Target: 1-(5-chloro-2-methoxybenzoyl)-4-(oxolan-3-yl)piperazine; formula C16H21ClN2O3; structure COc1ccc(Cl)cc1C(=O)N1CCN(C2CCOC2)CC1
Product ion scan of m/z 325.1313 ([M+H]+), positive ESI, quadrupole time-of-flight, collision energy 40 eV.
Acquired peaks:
m/z | Relative intensity
169.0061 | 100
153.9825 | 3
125.9878 | 6
111.0005 | 7
